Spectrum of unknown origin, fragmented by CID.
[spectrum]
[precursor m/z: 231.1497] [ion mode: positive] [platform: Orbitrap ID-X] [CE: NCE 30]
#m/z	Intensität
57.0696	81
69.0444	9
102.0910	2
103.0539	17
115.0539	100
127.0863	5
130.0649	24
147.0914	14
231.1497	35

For [M+H]+ the neutral molecule weighs 231.1497 - 1.0073 = 230.1424.
There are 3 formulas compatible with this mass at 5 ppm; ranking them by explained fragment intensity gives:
C14H18N2O +2.2 ppm, 100%
C11H19FN2O2 -2.7 ppm, 39%
C12H23O2P -5.0 ppm, 32%
Fragments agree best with C14H18N2O, which has 7 rings plus double bonds and a +2.2 ppm error.
Key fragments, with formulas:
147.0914 C9H11N2+, loss of C5H8O
130.0649 C9H8N+, loss of C5H11NO
115.0539 C9H7+, loss of C5H12N2O
103.0539 C8H7+, loss of C6H12N2O
57.0696 C4H9+, loss of C10H10N2O; butyl cation
Bond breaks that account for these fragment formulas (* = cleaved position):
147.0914 *N1N=CCC1c1ccccc1
130.0649 *N=CCC(*)c1ccccc1
103.0539 *CC(*)c1ccccc1
57.0696 *C(C)(C)C
All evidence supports C14H18N2O with the connectivity CC(C)(C)C(=O)N1N=CCC1c1ccccc1.
